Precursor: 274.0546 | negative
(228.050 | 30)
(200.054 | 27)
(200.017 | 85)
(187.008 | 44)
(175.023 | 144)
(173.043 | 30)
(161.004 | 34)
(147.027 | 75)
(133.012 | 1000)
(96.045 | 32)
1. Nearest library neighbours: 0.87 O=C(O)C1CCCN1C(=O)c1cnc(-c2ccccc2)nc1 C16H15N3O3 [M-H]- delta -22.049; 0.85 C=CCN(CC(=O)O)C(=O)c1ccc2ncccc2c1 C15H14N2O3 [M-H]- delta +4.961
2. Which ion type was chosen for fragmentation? [M-H]-
3. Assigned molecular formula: C14H13NO3S
4. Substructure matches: carboxylic acid, amide, benzene ring, thiophene
5. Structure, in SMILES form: O=C(O)CN(C(=O)c1ccc2sccc2c1)C1CC1
6. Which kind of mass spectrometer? Bruker timsTOF Pro 2
7. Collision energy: 40 eV
8. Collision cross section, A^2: 166.0
